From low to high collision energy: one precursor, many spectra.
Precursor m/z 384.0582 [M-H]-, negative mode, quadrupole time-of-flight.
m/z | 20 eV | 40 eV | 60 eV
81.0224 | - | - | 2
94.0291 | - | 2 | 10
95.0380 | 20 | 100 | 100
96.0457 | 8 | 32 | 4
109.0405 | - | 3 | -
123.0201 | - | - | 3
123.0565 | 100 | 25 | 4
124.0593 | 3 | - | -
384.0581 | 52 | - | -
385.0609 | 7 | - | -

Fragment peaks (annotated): 123.0565 C6H7N2O-. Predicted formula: C19H16ClN3O2S. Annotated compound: N-{4-[(2-chlorophenyl)sulfanyl]phenyl}-2-(3-methyl-6-oxo-1,6-dihydropyridazin-1-yl)acetamide. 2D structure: Cc1ccc(=O)n(CC(=O)Nc2ccc(Sc3ccccc3Cl)cc2)n1.
